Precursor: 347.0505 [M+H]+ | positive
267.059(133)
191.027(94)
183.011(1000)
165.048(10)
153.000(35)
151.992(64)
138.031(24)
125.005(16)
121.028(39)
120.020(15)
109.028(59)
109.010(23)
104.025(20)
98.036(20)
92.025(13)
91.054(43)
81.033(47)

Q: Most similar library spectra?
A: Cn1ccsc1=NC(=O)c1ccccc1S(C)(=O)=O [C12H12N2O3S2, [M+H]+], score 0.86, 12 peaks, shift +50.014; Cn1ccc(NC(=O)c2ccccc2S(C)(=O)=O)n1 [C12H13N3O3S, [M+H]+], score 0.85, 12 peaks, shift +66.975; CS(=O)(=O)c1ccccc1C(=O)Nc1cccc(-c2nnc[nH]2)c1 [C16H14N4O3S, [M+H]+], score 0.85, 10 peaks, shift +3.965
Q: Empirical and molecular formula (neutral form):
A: C16H14N2O3S2
Q: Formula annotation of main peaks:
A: 267.059 C15H11N2OS+; 191.027 C9H7N2OS+; 183.011 C8H7O3S+; 153.000 C7H5O2S+; 151.992 C7H4O2S+
Q: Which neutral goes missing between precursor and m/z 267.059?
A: CH4O2S
Q: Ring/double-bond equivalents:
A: 11
Q: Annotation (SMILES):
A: Cc1nc2cc(NC(=O)c3ccccc3S(C)(=O)=O)ccc2s1
Q: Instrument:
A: Orbitrap ID-X
Q: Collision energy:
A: NCE 60
